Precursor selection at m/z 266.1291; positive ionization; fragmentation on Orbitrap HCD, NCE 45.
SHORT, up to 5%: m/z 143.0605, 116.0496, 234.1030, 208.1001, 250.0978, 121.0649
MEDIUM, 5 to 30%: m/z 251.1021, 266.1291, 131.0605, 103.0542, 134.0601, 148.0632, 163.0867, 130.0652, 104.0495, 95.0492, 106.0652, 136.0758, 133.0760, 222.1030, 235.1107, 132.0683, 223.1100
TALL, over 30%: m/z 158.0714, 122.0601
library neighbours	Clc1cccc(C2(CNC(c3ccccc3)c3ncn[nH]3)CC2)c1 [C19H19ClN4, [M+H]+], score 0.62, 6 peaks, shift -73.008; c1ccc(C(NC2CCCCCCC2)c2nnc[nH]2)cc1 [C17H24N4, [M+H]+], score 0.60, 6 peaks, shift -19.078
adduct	[M+H]+
neutral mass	265.1215
formula	C16H15N3O
fragments	235.1107 C15H13N3+, 223.1100 C14H13N3+, 222.1030 C14H12N3+, 158.0714 C9H8N3+, 122.0601 C7H8NO+, 106.0652 C7H8N+, 104.0495 C7H6N+, 95.0492 C6H7O+
smiles	COc1ccc(Nc2ccn(-c3ccccc3)n2)cc1
